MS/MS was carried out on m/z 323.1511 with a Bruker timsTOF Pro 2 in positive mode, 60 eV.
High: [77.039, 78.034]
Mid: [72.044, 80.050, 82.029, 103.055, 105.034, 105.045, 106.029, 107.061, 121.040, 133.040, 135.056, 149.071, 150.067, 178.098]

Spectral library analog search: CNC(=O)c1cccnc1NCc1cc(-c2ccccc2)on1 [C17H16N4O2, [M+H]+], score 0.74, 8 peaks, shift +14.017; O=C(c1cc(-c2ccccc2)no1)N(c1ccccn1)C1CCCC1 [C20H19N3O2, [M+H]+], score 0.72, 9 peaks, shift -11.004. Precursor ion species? [M+H]+. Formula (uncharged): C18H18N4O2. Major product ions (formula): 178.098 C9H12N3O+, 135.056 C7H7N2O+, 133.040 C7H5N2O+, 121.040 C6H5N2O+, 107.061 C6H7N2+, 106.029 C6H4NO+, 78.034 C5H4N+, 77.039 C6H5+. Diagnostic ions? 77.039 = phenyl. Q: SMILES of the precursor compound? CCNC(=O)c1ccc(NCc2cc(-c3ccccc3)on2)nc1.
